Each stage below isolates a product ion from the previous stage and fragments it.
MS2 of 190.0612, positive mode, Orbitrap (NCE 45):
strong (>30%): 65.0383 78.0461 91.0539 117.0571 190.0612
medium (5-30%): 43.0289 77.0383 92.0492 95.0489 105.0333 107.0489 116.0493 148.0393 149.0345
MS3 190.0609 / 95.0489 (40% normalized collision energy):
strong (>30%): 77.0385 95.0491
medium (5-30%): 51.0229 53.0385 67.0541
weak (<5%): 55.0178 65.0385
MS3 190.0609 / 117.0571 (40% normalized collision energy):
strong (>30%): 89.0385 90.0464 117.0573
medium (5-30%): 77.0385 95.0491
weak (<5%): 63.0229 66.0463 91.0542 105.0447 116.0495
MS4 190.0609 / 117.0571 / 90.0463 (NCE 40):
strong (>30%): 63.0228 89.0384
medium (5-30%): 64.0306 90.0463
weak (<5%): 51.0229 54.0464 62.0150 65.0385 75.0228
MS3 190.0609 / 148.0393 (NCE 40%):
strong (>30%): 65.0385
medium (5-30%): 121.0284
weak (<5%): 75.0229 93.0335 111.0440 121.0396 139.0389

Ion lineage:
C9H8N3O2+, minus C3HN3O gives C6H7O+
C9H8N3O2+, minus CH2N2 gives C8H6NO2+
What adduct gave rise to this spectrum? [M+H]+
Deduce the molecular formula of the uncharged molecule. C9H7N3O2
Structure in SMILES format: c1cc(-n2ccnn2)ccc1C(=O)O
What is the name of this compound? 4-(1H-1,2,3-triazol-1-yl)benzoic acid
